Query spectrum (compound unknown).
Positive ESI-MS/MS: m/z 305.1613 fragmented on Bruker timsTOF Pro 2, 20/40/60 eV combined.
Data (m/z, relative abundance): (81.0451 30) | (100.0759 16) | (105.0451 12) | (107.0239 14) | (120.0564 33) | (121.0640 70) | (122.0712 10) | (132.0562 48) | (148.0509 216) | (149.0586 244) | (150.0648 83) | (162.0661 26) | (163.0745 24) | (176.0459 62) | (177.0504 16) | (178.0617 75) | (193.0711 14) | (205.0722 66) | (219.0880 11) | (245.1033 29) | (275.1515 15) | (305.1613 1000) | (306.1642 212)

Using [M+H]+, the arithmetic 305.1613 - 1.0073 gives 304.1540 Da for M.
Got 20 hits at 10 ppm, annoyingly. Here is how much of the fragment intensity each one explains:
C15H20N4O3 +1.6 ppm, 83%
C13H25N2O4P -3.8 ppm, 60%
C13H17FN8 -6.6 ppm, 62%
C13H19F3N4O +9.6 ppm, 63%
The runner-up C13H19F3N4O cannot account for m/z 275.1515, which C15H20N4O3 explains as C14H19N4O2+.
C15H20N4O3 explains the most fragment signal, so it is taken as the formula (+1.6 ppm, 8 rings plus double bonds).
Taking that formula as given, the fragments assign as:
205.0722 C9H9N4O2+, loss of C6H12O
178.0617 C8H8N3O2+, loss of C7H13NO
176.0459 C8H6N3O2+, loss of C7H15NO
148.0509 C7H6N3O+, loss of C8H15NO2
121.0640 C8H9O+, loss of C7H12N4O2
Which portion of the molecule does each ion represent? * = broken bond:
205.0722 *CN(*)C(=O)c1cc(=O)[nH]c2ncn(C)c12
178.0617 *C(=O)c1cc(=O)[nH]c2ncn(C)c12
176.0459 *C(=O)c1cc(=O)[nH]c2ncn(C)c12
148.0509 *c1cc(=O)[nH]c2ncn(C)c12
Compound: C(O)C1CCN(C(=O)c2cc(=O)[nH]c3ncn(C)c23)C1CC; Formula: C15H20N4O3
